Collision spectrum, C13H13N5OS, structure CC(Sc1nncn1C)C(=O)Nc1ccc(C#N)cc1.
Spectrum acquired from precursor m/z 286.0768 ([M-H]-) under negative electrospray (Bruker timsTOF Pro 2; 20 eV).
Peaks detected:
82.041 = 0.04 C3H4N3- / 114.014 = 1.00 C3H4N3S- / 134.007 = 0.06 / 150.026 = 0.04 / 171.056 = 0.24 C10H7N2O- / 198.078 = 0.35 / 286.076 = 0.44 C13H12N5OS-
Ion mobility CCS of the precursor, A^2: 175.9
